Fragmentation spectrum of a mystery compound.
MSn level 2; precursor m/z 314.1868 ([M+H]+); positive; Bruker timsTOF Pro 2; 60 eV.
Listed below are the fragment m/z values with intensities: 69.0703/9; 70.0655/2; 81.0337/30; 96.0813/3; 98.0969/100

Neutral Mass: 313.1790
Diagnostic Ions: 70.0655 = pyrrolinium (proline/pyrrolidine immonium)
Formula: C18H23N3O2
Name: N-[(furan-2-yl)methyl]-2-(3-methylpyrrolidin-1-yl)-N-[(pyridin-3-yl)methyl]acetamide
Smiles: CC1CCN(CC(=O)N(Cc2cccnc2)Cc2ccco2)C1
